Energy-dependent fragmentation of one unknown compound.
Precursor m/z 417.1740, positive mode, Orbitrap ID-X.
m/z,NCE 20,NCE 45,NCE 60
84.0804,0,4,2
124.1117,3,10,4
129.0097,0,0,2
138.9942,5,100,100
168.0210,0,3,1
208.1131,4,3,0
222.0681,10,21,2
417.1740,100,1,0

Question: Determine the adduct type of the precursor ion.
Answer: [M+H]+
Question: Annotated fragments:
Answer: 222.0681 C12H13ClNO+, 124.1117 C8H14N+
Question: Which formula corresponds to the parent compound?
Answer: C23H26ClFN2O2
Question: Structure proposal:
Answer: O=C(c1ccc(Cl)cc1)N1CCC(N2CCC(Oc3ccccc3F)CC2)CC1
